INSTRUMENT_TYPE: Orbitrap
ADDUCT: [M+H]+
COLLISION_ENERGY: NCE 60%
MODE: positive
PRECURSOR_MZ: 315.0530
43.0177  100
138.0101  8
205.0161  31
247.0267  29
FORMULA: C16H11ClN2O3
FRAGMENTS: 247.0267 C12H8ClN2O2+; 205.0161 C10H6ClN2O+; 43.0177 C2H3O+
GROUPS: ketone, benzene ring, furan, pyrazole, aryl chloride
SMILES: CC(=O)c1nn(-c2ccc(Cl)cc2)cc1C(=O)c1ccco1
